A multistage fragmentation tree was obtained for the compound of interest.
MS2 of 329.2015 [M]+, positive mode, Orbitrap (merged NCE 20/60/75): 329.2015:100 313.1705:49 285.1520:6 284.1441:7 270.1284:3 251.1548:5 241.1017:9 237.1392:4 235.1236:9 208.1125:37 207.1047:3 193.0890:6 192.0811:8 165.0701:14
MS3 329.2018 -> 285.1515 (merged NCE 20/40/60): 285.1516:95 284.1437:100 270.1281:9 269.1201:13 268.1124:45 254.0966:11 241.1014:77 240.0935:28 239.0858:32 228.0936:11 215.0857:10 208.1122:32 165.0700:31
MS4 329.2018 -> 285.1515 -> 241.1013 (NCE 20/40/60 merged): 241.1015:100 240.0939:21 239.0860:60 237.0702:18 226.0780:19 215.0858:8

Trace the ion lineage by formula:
C23H25N2+ -(C2H6N)-> C21H19N+ -(C2H6N)-> C19H13+
1. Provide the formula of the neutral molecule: C23H25N2+
2. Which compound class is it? Diphenylmethanes
3. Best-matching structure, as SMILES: c1ccc(C(=C2C=CC(=[N+](C)C)C=C2)c2ccc(N(C)C)cc2)cc1
4. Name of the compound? Malachite green cation
